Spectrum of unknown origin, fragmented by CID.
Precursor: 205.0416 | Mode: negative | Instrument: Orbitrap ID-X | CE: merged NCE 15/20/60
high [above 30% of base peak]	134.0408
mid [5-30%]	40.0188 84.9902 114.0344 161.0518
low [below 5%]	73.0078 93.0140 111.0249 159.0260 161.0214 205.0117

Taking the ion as [M-H]-, the neutral mass is 205.0416 + 1.0073 = 206.0489 Da.
Candidate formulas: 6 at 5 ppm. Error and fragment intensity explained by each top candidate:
C10H7FN2O2 -1.4 ppm, 94%
C5H8ClFN6 +2.8 ppm, 14%
C11H11O2P -3.8 ppm, 16%
No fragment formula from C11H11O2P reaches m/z 93.0140, yet C10H7FN2O2 explains it as C6H2F-.
Consensus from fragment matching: C10H7FN2O2 (-1.4 ppm error, RDBE 8).
Can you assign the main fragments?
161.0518 C9H6FN2-, loss of carbon dioxide (CO2)
111.0249 C6H4FO-, loss of C4H2N2O
Annotated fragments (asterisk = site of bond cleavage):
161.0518 *c1c(F)cccc1-n1cccn1
Result: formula C10H7FN2O2, SMILES c1ccc(-n2cccn2)c(C(=O)O)c1F
